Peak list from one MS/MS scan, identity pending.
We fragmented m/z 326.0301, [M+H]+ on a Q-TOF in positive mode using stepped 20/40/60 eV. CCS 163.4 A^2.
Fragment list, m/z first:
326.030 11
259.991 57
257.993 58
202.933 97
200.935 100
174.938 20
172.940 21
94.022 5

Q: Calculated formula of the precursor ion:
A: C13H14BrFN3O+
Q: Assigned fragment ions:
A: 257.993 C10H10BrFNO+, 200.935 C7H3BrFO+, 172.940 C6H3BrF+, 94.022 C6H3F+
Q: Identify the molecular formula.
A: C13H13BrFN3O
Q: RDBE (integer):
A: 8
Q: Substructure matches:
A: amide, benzene ring, imidazole, aryl fluoride, aryl bromide
Q: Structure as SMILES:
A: O=C(NCCCn1ccnc1)c1ccc(F)cc1Br
